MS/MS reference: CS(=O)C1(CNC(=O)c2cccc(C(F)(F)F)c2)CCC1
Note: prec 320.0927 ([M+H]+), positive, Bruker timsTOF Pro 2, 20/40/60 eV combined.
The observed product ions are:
BIG PEAKS (>30%)	145.0265, 173.0227, 256.0950
MID-SIZE PEAKS (5-30%)	190.0484
SMALL PEAKS (<5%)	320.0934
